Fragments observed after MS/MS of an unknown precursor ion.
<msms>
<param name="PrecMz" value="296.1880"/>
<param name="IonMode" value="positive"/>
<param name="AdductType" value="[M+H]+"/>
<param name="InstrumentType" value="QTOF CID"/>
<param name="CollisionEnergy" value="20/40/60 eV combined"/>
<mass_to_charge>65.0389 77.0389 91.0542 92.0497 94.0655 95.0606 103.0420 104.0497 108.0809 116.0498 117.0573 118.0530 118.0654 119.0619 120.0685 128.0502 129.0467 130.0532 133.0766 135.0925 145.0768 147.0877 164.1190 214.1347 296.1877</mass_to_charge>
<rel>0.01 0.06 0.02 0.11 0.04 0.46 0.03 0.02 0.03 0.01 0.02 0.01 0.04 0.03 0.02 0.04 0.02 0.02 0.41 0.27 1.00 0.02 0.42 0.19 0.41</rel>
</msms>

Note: [M+H]+ assumed; M = 296.1880 - 1.0073 = 295.1807 Da.
Mass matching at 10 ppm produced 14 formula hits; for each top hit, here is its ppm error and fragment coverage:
C14H22FN5O -0.4 ppm, 92%
C17H21N5 +3.5 ppm, 99%
C14H25N5S -7.9 ppm, 92%
The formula C17H21N5 best accounts for the observed fragments, at +3.5 ppm and RDBE 10.
Annotated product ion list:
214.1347 C13H16N3+, loss of C4H6N2
164.1190 C9H14N3+, loss of C8H8N2
145.0768 C9H9N2+, loss of C8H13N3
135.0925 C8H11N2+, loss of C9H11N3
133.0766 C8H9N2+, loss of C9H13N3
95.0606 C5H7N2+, loss of C12H15N3
92.0497 C6H6N+, loss of C11H16N4
These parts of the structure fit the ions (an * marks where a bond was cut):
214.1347 *C1CCCN1Cc1nc2ccccc2n1C
164.1190 *CN1CCCC1c1cnn(C)c1
145.0768 *Cc1nc2ccccc2n1C
135.0925 *CCCC(*)c1cnn(C)c1
Structure: c1(CN2CCCC2c2cnn(C)c2)nc2ccccc2n1C (C17H21N5).
